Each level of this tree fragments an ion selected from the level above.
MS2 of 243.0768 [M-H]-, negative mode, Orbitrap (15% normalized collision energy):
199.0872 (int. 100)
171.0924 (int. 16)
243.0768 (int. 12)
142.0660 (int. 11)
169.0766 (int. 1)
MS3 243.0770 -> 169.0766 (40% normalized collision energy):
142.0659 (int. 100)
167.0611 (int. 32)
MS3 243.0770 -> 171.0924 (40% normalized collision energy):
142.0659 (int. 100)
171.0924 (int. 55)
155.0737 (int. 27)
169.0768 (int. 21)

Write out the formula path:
C13H11N2O3- -(C2H2O3)-> C11H9N2-
C13H11N2O3- -(C2O3)-> C11H11N2-
{"formula": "C13H12N2O3", "smiles": "O=C(NCC(=O)O)c1cc(C)c2ccccc2n1"}
